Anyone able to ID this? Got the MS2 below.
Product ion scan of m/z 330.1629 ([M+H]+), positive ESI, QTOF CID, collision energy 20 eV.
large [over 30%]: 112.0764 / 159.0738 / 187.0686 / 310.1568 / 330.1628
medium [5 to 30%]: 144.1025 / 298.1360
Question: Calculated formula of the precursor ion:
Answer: C15H22F2N3O3+
Question: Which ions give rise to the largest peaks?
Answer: 310.1568 C15H21FN3O3+; 187.0686 C8H9F2N2O+; 159.0738 C7H9F2N2+
Question: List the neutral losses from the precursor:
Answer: FH (hydrogen fluoride) to 310.1568
Question: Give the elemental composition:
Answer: C15H21F2N3O3
Question: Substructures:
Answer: ester; amide; methoxy; pyrazole
Question: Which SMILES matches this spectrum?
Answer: COC(=O)C1CCC(NC(=O)Cc2c(C)nn(C(F)F)c2C)C1
